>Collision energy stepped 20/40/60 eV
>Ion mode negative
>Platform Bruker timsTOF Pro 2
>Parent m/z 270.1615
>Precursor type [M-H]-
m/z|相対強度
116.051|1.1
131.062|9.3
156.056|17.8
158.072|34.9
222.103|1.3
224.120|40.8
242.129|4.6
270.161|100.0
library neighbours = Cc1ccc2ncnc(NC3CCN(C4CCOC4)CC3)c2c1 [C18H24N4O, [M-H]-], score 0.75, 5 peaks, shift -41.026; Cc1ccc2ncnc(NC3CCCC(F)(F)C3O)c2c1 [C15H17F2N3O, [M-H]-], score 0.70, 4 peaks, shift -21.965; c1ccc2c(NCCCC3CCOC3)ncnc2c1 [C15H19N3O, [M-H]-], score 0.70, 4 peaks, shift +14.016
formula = C16H21N3O
fragments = 224.120 C14H14N3-; 158.072 C9H8N3-; 156.056 C9H6N3-
neutral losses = C2H6O (ethanol) to 224.120
smiles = CCOC1CCCC1Nc1ncnc2ccc(C)cc12
